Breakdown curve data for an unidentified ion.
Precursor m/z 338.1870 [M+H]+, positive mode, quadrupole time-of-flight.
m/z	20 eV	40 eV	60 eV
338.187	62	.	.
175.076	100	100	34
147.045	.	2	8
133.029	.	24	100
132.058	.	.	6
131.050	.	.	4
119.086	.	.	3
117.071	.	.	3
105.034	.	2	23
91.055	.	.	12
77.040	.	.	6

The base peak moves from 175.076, C11H11O2+, at the lowest energy to 133.029, C8H5O2+, at the highest.
- Identify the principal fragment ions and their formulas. 175.076 C11H11O2+, 133.029 C8H5O2+, 105.034 C7H5O+, 91.055 C7H7+
- Empirical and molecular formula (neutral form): C20H23N3O2
- Molecular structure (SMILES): CC1(C)COc2c(C(=O)N3CCC(c4ccncn4)CC3)cccc21
